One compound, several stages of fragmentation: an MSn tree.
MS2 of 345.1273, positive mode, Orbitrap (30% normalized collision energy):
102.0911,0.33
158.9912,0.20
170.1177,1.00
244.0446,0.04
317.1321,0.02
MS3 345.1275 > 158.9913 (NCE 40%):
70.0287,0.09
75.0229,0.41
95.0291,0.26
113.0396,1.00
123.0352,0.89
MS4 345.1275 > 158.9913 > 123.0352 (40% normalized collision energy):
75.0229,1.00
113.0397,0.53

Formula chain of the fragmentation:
C15H22FN2O4S+ -(C9H18N2O2)-> C6H4FO2S+
Q: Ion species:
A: [M+H]+
Q: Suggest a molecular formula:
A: C15H21FN2O4S
Q: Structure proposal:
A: CC1CN(C(=O)CCCNS(=O)(=O)c2ccc(F)cc2)CCO1
